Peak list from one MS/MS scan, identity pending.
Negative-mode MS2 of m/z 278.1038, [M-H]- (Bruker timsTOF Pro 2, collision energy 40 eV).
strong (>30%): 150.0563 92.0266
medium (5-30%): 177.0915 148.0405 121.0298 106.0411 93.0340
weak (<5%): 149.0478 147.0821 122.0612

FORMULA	C14H17NO5
NAME	2-({3-[(oxolan-2-yl)methoxy]phenyl}formamido)acetic acid
SMILES	O=C(O)CNC(=O)c1cccc(OCC2CCCO2)c1
